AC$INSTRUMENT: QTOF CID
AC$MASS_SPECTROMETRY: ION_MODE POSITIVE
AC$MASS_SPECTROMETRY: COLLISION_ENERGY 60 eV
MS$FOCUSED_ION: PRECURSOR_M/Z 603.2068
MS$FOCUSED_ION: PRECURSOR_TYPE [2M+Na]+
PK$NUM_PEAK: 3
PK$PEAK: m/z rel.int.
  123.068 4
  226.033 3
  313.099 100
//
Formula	C15H18N2O2S
Precursor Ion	C30H36N4NaO4S2+
Smiles	CCCNC(=O)CSCc1cc(-c2ccccc2)on1
